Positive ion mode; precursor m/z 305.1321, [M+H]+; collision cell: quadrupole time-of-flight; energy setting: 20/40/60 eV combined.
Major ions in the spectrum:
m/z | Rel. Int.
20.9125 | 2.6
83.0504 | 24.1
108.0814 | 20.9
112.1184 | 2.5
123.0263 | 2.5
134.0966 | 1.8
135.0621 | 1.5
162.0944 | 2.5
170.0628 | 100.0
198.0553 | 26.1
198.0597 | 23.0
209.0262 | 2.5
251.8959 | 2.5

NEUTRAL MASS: 304.1245
PRECURSOR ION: C16H21N2O2S+
FORMULA: C16H20N2O2S
SMILES: c1ccc(NC(=O)C2CSCN2C(=O)C2CCC2)c(C)c1
